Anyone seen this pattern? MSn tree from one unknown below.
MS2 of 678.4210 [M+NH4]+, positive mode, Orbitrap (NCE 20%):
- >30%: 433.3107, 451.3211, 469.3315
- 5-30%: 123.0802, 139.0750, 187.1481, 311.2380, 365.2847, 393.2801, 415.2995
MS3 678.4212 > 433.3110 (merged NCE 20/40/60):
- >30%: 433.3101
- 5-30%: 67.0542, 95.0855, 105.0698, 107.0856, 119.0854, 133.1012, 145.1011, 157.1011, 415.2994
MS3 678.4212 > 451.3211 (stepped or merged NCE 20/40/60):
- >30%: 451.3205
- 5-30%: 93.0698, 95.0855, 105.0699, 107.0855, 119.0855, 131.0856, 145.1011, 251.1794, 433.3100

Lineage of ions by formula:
C37H60NO10+ -(C7H19NO8)-> C30H41O2+
C37H60NO10+ -(C7H17NO7)-> C30H43O3+
formula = C37H56O10
np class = Terpenoids / Triterpenoids
smiles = O1C2C1(C)COC21CC(C)C2C(CC3(C)C4CCC5C(C)(C)C(OC6OCC(O)C(O)C6O)CCC56CC46CC(OC(C)=O)C23C)O1
main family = Ranunculaceae
